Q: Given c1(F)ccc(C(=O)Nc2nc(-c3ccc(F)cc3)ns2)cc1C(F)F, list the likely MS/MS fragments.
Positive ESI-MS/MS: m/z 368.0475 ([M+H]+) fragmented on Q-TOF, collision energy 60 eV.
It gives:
[
95.0300	3
125.0205	6
145.0265	100 = C7H4F3+
173.0231	50
]
Collision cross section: 181.7
